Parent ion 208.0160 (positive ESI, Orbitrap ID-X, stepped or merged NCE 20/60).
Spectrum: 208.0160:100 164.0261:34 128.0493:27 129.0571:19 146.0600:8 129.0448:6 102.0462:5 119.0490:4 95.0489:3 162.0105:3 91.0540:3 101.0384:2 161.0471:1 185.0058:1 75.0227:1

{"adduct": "[M+H]+", "neutral_mass": "207.0087", "formula": "C10H6ClNO2", "rdbe": "8", "groups": "carboxylic acid, benzene ring, pyridine, aryl chloride", "smiles": "c1cnc2ccc(C(=O)O)c(Cl)c2c1"}
